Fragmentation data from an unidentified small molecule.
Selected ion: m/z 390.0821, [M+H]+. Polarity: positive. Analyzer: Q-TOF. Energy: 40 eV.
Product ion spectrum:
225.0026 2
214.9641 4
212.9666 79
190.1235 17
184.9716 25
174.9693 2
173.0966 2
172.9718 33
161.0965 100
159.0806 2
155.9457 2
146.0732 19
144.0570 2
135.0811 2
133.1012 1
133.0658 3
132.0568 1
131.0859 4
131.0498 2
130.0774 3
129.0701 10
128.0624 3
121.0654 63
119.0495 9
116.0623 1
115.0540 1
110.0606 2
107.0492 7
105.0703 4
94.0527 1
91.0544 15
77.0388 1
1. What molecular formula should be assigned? C18H20BrN3O2
2. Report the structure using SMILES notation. COc1ccc(C2CCCN2CC(=O)Nc2ccc(Br)cn2)cc1
3. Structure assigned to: N-(5-bromopyridin-2-yl)-2-[2-(4-methoxyphenyl)pyrrolidin-1-yl]acetamide
